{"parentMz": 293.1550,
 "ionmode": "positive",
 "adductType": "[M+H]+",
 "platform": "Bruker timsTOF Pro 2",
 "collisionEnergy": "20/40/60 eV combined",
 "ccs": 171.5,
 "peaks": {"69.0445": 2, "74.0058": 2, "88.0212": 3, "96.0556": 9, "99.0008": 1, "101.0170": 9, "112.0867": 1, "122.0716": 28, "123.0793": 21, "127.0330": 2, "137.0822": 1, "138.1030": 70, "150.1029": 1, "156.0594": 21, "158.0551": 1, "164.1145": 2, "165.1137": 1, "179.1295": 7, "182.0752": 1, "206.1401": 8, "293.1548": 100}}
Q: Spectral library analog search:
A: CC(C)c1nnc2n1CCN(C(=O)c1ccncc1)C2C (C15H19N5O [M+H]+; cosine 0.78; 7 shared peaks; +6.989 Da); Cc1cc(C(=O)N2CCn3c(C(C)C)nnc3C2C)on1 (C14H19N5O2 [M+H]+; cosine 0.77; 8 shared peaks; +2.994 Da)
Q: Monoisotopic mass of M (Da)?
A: 292.1470
Q: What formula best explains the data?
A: C13H20N6S
Q: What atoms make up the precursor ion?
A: C13H21N6S+
Q: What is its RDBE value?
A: 7
Q: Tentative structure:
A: n1c(CC)nsc1N1CCn2c(C(C)C)nnc2C1C
